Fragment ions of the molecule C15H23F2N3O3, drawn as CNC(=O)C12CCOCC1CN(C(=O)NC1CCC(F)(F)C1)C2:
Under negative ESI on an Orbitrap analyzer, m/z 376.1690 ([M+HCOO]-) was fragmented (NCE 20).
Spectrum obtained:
44.9977	100
330.1628	60	C15H22F2N3O3-
183.1131	59	C9H15N2O2-
376.1689	7
